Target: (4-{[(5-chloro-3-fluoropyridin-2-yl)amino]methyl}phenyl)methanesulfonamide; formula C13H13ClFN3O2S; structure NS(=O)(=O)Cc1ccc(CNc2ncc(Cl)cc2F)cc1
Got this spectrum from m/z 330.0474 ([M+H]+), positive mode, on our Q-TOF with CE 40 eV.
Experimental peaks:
91.0547 10
104.0624 100
119.0495 14
119.0735 8
156.9967 10
159.0122 15
184.0432 16
249.0595 18
